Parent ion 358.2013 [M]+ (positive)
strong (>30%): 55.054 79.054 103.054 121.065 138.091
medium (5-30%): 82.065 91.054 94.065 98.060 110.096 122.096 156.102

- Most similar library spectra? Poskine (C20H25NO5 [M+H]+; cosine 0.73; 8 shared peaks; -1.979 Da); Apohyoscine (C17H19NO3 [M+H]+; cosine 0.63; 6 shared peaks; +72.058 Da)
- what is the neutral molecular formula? C21H28NO4+
- Formula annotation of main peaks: 138.091 C8H12NO+; 122.096 C8H12N+; 121.065 C8H9O+; 110.096 C7H12N+; 103.054 C8H7+; 98.060 C5H8NO+; 79.054 C6H7+; 55.054 C4H7+
- What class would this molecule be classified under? Beta hydroxy acids and derivatives
- Can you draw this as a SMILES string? C1CC1C[N+]1(C)C2CC(OC(=O)C(CO)c3ccccc3)CC1C1OC12
- What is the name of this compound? cimetropium
- Which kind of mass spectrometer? Orbitrap ID-X
- CE: NCE 60
